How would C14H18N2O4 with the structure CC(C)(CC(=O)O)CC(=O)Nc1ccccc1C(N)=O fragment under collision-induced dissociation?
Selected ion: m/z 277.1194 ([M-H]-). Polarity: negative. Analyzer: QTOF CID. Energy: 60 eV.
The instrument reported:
INTENSE (over 30%) at m/z 117.0462 [C7H5N2-].
MODERATE (5 to 30%) at m/z 92.0500 [C6H6N-]; 158.0483 [C9H6N2O-]; 159.0563 [C9H7N2O-].
FAINT (up to 5%) at m/z 97.0650 [C6H9O-].
Ion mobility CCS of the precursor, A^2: 163.5
